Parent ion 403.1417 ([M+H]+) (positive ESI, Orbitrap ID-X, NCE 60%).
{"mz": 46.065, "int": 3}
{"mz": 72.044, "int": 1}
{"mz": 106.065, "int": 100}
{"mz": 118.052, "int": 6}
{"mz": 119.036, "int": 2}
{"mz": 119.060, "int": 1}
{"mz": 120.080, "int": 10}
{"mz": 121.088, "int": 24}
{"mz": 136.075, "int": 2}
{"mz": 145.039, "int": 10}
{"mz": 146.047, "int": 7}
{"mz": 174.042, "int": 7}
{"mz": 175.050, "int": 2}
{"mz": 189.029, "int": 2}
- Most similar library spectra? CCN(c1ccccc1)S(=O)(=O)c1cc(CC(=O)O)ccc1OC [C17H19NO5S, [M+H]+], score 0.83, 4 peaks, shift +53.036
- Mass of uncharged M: 402.1362
- Formulas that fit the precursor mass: C20H23FN4S2 (-1.0 ppm), C19H22N4O4S (-4.4 ppm), C14H28ClFN4O2S2 (+4.5 ppm); 79 CHNOPSFCl formulas within 5 ppm
- Neutral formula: C19H22N4O4S
- Looking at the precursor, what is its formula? C19H23N4O4S+
- Which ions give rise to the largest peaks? 174.042 C9H6N2O2+, 146.047 C8H6N2O+, 121.088 C8H11N+, 120.080 C8H10N+, 106.065 C7H8N+
- Inferred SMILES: CCN(c1ccccc1)S(=O)(=O)c1cc(-c2[nH]ncc2C(=O)N(C)C)oc1C
- Identified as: 5-{4-[ETHYL(PHENYL)SULFAMOYL]-5-METHYLFURAN-2-YL}-N,N-DIMETHYL-1H-PYRAZOLE-4-CARBOXAMIDE
